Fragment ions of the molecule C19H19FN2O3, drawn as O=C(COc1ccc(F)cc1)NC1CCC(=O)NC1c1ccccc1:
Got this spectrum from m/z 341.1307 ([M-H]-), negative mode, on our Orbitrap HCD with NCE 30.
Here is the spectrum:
mz,intensity,formula
283.1249,21,C17H16FN2O-
172.0763,6,C11H10NO-
168.0461,100,C8H7FNO2-
151.0196,6,C8H4FO2-
150.0719,13,C9H9FN-
111.0248,91,C6H4FO-
110.0408,44,
